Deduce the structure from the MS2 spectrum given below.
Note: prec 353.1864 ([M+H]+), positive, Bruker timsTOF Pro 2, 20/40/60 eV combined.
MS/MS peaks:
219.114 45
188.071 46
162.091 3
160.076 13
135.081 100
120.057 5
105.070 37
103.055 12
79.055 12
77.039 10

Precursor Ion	C21H25N2O3+
Fragments	219.114 C12H15N2O2+, 188.071 C11H10NO2+, 135.081 C9H11O+
Diagnostic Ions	77.039 = phenyl
Formula	C21H24N2O3
Rdbe	11
Smiles	N1(c2cccc(C(=O)N(C)C(C)c3ccccc3OC)c2)CCCC1=O
